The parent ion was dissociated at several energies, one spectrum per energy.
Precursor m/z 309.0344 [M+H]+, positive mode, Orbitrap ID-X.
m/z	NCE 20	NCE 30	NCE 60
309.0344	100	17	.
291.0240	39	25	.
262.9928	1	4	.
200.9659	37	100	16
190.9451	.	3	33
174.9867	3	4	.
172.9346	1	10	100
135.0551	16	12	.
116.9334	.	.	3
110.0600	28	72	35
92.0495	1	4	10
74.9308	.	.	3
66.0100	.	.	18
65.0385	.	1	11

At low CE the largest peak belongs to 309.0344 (C12H14BrN4O+); by high CE, 172.9346 (C4H2BrN2O+) is largest.
Major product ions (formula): 291.0240 C12H12BrN4+; 200.9659 C6H6BrN2O+; 172.9346 C4H2BrN2O+; 135.0551 C7H7N2O+
Q: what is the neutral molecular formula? C12H13BrN4O
Structure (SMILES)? CCn1ncc(Br)c1C(=O)NCc1ccccn1
